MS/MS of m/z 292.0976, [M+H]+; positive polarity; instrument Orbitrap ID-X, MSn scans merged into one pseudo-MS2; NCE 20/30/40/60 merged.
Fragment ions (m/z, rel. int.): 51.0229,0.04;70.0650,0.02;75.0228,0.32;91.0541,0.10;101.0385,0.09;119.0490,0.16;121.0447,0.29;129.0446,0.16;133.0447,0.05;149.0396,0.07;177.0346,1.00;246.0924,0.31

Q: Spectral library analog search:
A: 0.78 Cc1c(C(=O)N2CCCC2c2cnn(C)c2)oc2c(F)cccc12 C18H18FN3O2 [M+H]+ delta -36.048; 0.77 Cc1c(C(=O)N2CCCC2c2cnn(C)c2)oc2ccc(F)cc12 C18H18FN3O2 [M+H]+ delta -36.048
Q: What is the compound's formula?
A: C15H14FNO4
Q: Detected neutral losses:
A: CH2O2 (formic acid (or H2O + CO)) to 246.0924
Q: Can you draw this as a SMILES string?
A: Cc1c(C(=O)N2CCCC2C(=O)O)oc2c(F)cccc12
